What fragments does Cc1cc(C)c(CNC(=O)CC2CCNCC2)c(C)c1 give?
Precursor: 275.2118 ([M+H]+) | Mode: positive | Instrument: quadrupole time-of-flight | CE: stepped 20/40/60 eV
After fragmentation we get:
# mass/charge, Abund %
82.0661, 7
91.0555, 12
105.0708, 7
115.0560, 3
117.0711, 11
126.0921, 28
133.1018, 100
275.2120, 23
CCS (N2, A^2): 173.1
